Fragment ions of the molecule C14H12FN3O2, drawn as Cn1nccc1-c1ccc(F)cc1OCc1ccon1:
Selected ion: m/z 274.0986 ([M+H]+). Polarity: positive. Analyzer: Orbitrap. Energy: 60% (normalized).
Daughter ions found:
54.0338 (3), 100.0392 (2), 109.0448 (6), 137.0398 (5), 148.0557 (3), 164.0507 (58), 175.0668 (6), 191.0616 (100), 205.0774 (3)
